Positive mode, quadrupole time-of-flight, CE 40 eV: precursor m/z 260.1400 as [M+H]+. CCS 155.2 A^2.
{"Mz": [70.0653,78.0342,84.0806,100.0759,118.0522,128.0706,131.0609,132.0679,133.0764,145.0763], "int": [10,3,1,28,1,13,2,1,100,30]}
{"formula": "C14H17N3O2", "groups": "carboxylic acid; tertiary amine; pyridine; pyrrolidine; imidazole", "smiles": "c1ccc2nc(C)c(CN3CCCC3C(=O)O)n2c1"}
